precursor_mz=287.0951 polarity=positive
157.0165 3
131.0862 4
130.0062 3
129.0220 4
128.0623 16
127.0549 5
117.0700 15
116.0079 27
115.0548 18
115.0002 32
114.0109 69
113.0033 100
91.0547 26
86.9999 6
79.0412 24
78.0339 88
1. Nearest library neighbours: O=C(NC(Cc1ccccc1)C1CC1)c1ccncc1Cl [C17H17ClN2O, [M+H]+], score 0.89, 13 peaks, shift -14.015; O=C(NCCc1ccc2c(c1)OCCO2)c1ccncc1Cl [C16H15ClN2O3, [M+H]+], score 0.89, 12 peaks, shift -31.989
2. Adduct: [M+H]+
3. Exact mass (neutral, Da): 286.0873
4. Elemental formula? C16H15ClN2O
5. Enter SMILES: O=C(NCC1CCc2ccccc21)c1ccncc1Cl
6. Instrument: Bruker timsTOF Pro 2
7. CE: 60 eV
8. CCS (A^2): 169.1
